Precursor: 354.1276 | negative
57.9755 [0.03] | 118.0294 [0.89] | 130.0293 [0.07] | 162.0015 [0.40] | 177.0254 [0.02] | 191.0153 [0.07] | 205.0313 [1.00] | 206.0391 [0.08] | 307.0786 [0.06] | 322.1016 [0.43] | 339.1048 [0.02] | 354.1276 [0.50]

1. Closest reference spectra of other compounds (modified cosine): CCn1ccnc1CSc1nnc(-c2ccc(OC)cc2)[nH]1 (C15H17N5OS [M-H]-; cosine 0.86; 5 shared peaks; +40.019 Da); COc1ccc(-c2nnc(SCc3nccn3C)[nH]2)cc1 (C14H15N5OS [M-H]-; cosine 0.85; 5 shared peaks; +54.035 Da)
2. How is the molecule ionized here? [M-H]-
3. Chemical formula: C19H21N3O2S
4. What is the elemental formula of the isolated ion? C19H20N3O2S-
5. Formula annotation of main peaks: 322.1016 C18H16N3OS-, 206.0391 C9H8N3OS-, 205.0313 C9H7N3OS-
6. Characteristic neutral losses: CH4O (methanol) to 322.1016
7. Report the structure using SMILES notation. COc1ccc(-c2nc(SCC(Cc3ccccc3)OC)n[nH]2)cc1
8. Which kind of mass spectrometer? Orbitrap ID-X
9. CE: NCE 20/30/60 merged
